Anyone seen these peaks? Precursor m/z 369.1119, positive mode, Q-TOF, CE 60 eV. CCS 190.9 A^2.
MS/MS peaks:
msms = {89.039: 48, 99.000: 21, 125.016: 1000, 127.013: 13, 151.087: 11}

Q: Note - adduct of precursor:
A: [M+H]+
Q: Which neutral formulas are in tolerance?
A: C16H26ClFO2S2 (-0.1 ppm), C19H17ClN4O2 (+1.7 ppm), C13H19ClF2N4O4 (-4.5 ppm), C15H21N4O3PS (-7.0 ppm), C14H19F3N2O4S (+7.8 ppm); 139 CHNOPSFCl formulas within 10 ppm
Q: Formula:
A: C19H17ClN4O2
Q: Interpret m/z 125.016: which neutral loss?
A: C12H12N4O2
Q: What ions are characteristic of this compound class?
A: 125.016 = chlorobenzyl
Q: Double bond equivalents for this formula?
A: 13
Q: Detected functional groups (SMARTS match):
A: amide, benzene ring, pyridine, pyrazole, aryl chloride
Q: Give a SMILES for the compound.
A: c1(C(=O)N2CCOc3nc(C)ccc32)cnn(Cc2ccccc2Cl)c1
Q: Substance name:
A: 1-[(2-chlorophenyl)methyl]-4-{6-methyl-1H,2H,3H-pyrido[2,3-b][1,4]oxazine-1-carbonyl}-1H-pyrazole
